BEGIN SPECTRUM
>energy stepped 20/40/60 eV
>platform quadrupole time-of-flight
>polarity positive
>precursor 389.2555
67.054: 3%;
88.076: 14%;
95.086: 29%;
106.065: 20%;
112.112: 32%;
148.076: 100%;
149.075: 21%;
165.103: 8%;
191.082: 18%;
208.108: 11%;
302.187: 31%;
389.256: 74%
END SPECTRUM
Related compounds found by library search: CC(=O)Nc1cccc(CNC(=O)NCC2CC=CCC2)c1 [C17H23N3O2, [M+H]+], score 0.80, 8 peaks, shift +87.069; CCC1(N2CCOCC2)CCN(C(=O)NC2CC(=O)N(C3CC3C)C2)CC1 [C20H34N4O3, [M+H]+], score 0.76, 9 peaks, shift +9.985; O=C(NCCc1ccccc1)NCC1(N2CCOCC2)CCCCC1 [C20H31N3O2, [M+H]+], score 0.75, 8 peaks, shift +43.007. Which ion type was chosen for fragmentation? [M+H]+. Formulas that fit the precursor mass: C13H34ClFN8O2 (+1.3 ppm), C21H32N4O3 (+2.0 ppm), C19H29FN8 (-4.4 ppm), C14H29FN10O2 (+6.0 ppm), C13H33FN6O6 (+9.4 ppm); 33 CHNOPSFCl formulas within 10 ppm. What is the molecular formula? C21H32N4O3. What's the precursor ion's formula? C21H33N4O3+. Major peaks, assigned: 302.187 C17H24N3O2+, 148.076 C9H10NO+, 112.112 C7H14N+. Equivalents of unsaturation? 8. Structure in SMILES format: CC(=O)Nc1cccc(CNC(=O)NCC2(N3CCOCC3)CCCCC2)c1. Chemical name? N-(3-{[({[1-(morpholin-4-yl)cyclohexyl]methyl}carbamoyl)amino]methyl}phenyl)acetamide.
